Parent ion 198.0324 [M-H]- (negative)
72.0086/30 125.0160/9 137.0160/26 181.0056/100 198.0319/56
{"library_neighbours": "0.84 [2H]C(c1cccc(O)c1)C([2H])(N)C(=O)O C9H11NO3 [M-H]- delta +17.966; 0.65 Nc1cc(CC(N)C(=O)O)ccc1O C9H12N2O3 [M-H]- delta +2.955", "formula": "C9H10ClNO2", "fragments": "181.0056 C9H6ClO2-; 137.0160 C8H6Cl-; 125.0160 C7H6Cl-; 72.0086 C2H2NO2-", "class": "Organic acids and derivatives > Carboxylic acids and derivatives > Amino acids, peptides, and analogues", "groups": "carboxylic acid, primary amine, benzene ring, aryl chloride", "smiles": "NC(Cc1ccc(Cl)cc1)C(=O)O", "name": "Fenclonine", "instrument": "Orbitrap ID-X", "collision_energy": "stepped or merged NCE 20/30/60"}
